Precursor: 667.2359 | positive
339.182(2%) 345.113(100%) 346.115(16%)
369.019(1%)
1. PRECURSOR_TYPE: [2M+Na]+
2. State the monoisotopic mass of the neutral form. 322.1241
3. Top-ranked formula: C15H16F2N4O2
4. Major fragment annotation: 345.113 C15H16F2N4NaO2+
5. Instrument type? Bruker timsTOF Pro 2
6. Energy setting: 40 eV
7. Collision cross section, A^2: 238.2
